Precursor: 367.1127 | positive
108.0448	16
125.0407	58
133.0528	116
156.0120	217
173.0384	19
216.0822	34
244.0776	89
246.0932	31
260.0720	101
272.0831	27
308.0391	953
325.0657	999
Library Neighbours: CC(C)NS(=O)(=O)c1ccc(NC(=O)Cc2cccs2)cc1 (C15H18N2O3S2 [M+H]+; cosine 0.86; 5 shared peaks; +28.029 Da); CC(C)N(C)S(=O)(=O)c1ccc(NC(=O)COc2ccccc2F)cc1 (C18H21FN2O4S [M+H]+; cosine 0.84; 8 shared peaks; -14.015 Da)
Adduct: [M+H]+
Candidate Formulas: C12H22F3O7P (-0.3 ppm), C13H22ClF3O6 (-0.8 ppm), C17H19FN2O4S (+1.3 ppm), C14H19N6O2PS (+7.2 ppm); 129 CHNOPSFCl formulas within 10 ppm
Formula: C17H19FN2O4S
Fragments: 325.0657 C14H14FN2O4S+; 308.0391 C14H11FNO4S+; 246.0932 C14H13FNO2+; 244.0776 C14H11FNO2+; 216.0822 C13H11FNO+; 125.0407 C7H6FO+
Smiles: CC(C)NS(=O)(=O)c1ccc(NC(=O)COc2cccc(F)c2)cc1
Name: 2-(3-fluorophenoxy)-N-{4-[(propan-2-yl)sulfamoyl]phenyl}acetamide
Instrument: Bruker timsTOF Pro 2
Collision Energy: 20 eV
Ccs: 192.3
